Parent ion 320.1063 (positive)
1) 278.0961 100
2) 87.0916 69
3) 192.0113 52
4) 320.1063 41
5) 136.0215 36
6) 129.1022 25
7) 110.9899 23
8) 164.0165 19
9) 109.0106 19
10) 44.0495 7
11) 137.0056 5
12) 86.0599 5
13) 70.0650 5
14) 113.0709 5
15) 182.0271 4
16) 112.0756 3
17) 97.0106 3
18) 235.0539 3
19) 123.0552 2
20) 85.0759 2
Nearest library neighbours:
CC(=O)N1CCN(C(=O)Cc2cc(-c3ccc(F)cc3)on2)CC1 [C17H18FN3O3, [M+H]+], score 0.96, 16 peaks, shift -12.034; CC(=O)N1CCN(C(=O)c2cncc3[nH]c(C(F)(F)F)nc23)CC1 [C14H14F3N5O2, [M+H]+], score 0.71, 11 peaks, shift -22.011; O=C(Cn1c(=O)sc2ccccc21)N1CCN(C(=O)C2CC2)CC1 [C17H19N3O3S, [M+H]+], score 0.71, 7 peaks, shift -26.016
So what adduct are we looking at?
[M+H]+
Which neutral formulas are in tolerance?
C15H17N3O3S (-0.1 ppm), C10H20F2NO6P (-1.9 ppm), C11H21F3NO2PS (+2.4 ppm); 29 CHNOPSFCl formulas within 5 ppm
From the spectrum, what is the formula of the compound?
C15H17N3O3S
Which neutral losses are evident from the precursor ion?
C2H2O (ketene) to 278.0961
Best-matching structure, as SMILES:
CC(=O)N1CCN(C(=O)Cc2cc(-c3cccs3)on2)CC1
Instrument:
Orbitrap ID-X
Which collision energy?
NCE 20/30/60 merged
